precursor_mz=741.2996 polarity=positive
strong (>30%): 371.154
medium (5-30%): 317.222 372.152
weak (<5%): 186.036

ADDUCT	[2M+H]+
FORMULA	C18H24ClFN2O3
INSTRUMENT	Bruker timsTOF Pro 2
COLLISION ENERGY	20/40/60 eV combined
CCS	246.2
